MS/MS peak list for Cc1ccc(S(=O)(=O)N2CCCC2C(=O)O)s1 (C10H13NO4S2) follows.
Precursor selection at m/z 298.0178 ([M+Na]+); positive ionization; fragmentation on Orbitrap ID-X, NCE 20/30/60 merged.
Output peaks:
[46.0649,5%]
[79.0207,5%]
[138.9947,100%]
[178.9456,3%]
[192.9615,3%]
[196.0519,7%]
[298.0179,62%] (C10H13NNaO4S2+)
